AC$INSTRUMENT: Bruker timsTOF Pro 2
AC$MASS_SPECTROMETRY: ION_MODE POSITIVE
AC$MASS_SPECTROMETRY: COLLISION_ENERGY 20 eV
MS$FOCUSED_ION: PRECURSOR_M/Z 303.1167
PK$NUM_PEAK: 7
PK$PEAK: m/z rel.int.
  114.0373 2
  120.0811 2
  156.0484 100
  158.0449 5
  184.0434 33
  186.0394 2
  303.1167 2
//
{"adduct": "[M+H]+", "neutral_mass": "302.1089", "formula": "C16H18N2O2S", "precursor_ion": "C16H19N2O2S+", "smiles": "Cc1cc(CSC(C)C(=O)N2CCc3ccccc32)no1"}
